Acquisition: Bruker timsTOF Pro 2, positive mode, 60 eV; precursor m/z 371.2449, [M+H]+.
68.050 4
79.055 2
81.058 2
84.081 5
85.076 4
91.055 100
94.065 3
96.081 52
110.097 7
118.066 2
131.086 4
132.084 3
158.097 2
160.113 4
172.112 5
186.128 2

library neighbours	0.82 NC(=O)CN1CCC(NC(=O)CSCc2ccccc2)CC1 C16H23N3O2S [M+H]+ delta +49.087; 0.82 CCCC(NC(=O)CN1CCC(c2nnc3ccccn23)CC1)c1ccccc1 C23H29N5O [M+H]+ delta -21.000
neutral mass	370.2369
candidate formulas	C21H30N4O2 (+2.0 ppm), C17H36ClFN2O3 (-6.0 ppm), C26H30N2 (-8.8 ppm); 36 CHNOPSFCl formulas within 10 ppm
formula	C21H30N4O2
smiles	Cc1nn(C)c(C)c1OCC(=O)NC(C)C1CCN(Cc2ccccc2)C1
name	N-[1-(1-benzylpyrrolidin-3-yl)ethyl]-2-[(1,3,5-trimethyl-1H-pyrazol-4-yl)oxy]acetamide
